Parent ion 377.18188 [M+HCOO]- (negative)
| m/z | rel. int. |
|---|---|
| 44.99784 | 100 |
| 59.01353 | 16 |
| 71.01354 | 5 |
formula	C16H28O7
precursor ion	C17H29O9-
smiles	O1C(CO)C(O)C(O)C(O)C1OC1CC(C(C)C)=CCC1(C)O
instrument	Orbitrap ID-X
collision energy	NCE 60
